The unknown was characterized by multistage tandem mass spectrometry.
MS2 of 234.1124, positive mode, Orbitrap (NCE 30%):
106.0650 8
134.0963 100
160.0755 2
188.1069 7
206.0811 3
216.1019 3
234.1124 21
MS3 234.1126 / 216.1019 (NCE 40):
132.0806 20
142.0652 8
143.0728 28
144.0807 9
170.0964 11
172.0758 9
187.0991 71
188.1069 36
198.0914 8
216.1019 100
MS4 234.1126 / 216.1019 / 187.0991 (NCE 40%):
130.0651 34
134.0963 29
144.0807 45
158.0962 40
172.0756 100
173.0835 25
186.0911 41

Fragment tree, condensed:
C13H16NO3+, minus H2O gives C13H14NO2+, minus CHO gives C12H13NO+
1. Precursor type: [M+H]+
2. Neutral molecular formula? C13H15NO3
3. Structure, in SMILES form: c1cccc(N2CC(C(=O)O)CC2=O)c1CC
